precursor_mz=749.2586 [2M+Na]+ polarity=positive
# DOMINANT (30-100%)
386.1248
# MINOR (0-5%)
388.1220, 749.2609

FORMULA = C18H22ClN3O3
INSTRUMENT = Bruker timsTOF Pro 2
COLLISION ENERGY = 20/40/60 eV combined
CCS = 282.2
